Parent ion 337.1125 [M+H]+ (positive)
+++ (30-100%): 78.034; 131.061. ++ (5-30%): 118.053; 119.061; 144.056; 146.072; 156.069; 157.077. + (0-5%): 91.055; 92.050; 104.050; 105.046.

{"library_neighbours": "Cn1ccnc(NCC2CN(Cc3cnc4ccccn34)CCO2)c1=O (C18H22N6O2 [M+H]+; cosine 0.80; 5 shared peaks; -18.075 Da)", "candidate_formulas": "C12H15F3N4O4 (+2.0 ppm), C18H16N4OS (+2.2 ppm), C13H22FN2O3PS (-6.1 ppm), C22H18ClF (-8.6 ppm); 82 CHNOPSFCl formulas within 10 ppm", "formula": "C18H16N4OS", "fragments": "157.077 C10H9N2+; 156.069 C10H8N2+; 131.061 C8H7N2+; 119.061 C7H7N2+; 118.053 C7H6N2+", "diagnostic_ions": "91.055 = benzyl/tropylium", "smiles": "c1ccc(CCc2nnc(SCc3cnc4ccccn34)o2)cc1", "instrument": "Bruker timsTOF Pro 2", "collision_energy": "60 eV", "ccs": "172.9"}
